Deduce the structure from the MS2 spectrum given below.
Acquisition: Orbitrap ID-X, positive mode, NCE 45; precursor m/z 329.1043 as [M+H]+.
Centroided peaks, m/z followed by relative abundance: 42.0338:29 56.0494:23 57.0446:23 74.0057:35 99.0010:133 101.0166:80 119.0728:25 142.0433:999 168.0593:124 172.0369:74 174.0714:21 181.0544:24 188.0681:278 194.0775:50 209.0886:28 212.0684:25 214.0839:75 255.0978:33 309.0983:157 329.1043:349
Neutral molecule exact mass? 328.0970. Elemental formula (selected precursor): C14H16F3N4S+. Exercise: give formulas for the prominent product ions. 309.0983 C14H15F2N4S+; 188.0681 C9H9F3N+; 142.0433 C5H8N3S+. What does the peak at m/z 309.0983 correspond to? C14H15F2N4S+. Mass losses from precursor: FH (hydrogen fluoride) to 309.0983. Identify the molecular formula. C14H15F3N4S. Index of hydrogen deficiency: 8. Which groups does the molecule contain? aniline nitrogen, benzene ring, piperazine, trifluoromethyl. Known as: 1-(5-methyl-1,3,4-thiadiazol-2-yl)-4-[3-(trifluoromethyl)phenyl]piperazine. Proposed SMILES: Cc1nnc(N2CCN(c3cccc(C(F)(F)F)c3)CC2)s1.
